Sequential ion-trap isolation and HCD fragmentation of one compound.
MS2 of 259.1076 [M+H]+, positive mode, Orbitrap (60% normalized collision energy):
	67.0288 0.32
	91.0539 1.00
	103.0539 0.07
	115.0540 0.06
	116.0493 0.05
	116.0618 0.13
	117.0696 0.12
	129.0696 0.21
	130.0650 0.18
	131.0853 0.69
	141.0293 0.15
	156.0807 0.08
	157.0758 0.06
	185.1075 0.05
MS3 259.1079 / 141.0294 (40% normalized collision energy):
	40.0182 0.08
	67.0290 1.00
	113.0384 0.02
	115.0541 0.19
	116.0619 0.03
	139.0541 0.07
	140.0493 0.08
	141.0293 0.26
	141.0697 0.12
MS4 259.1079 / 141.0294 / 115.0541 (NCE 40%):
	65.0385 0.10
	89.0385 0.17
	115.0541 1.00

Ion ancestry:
C14H15N2O3+, minus C9H10 gives C5H5N2O3+
What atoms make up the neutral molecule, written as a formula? C14H14N2O3
Q: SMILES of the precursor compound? c1ccccc1C1CCN(c2nc(C(=O)O)co2)C1
